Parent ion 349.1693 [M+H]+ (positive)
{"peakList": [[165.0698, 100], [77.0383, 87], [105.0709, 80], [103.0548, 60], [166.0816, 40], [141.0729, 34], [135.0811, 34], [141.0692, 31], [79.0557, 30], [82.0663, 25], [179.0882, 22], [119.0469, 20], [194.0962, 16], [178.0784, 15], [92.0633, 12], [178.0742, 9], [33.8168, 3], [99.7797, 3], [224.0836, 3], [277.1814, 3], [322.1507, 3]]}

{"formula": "C17H24N4O2S", "fragments": "135.0811 C9H11O+, 105.0709 C8H9+, 103.0548 C8H7+, 92.0633 C7H8+, 82.0663 C5H8N+, 79.0557 C6H7+, 77.0383 C6H5+", "diagnostic_ions": "77.0383 = phenyl", "smiles": "c1(OC)cccc(C(C)N2CCN(c3nc(COC)ns3)CC2)c1", "instrument": "Bruker timsTOF Pro 2", "collision_energy": "60 eV", "ccs": "186.9"}
